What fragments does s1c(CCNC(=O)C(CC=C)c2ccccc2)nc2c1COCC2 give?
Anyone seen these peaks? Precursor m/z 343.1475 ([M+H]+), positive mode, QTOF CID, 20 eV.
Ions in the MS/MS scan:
131.0862 / 115 C10H11+
138.0377 / 23 C7H8NS+
168.0483 / 860 C8H10NOS+
176.1081 / 86 C11H14NO+
185.0750 / 129 C8H13N2OS+
325.1381 / 36 C19H21N2OS+
343.1484 / 999 C19H23N2O2S+
